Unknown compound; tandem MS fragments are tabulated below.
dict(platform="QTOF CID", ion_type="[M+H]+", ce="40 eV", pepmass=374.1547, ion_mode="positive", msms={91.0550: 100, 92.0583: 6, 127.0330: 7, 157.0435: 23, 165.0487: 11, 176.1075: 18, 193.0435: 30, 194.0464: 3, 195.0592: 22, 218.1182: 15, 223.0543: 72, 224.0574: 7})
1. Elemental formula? C19H23N3O3S
2. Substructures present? amide; tertiary amine; benzene ring; morpholine; thiazole
3. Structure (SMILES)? c1ccc(CN2CCOC(CC(=O)Nc3nc4c(s3)COCC4)C2)cc1
